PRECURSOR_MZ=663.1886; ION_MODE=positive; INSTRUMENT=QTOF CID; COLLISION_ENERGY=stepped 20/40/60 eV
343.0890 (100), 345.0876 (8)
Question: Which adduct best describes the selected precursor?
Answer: [2M+Na]+
Question: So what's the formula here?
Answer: C16H17FN2O2S
Question: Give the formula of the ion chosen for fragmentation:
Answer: C32H34F2N4NaO4S2+
